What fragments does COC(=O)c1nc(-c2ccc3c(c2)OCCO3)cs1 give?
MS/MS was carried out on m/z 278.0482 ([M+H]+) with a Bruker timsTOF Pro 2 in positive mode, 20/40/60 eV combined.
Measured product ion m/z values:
m/z: 246.0232, 146.0062, 278.0487, 218.0278, 174.0015, 160.0525, 175.0089, 162.0013
Height: 100, 73, 50, 41, 28, 19, 12, 11
Collision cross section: 158.4
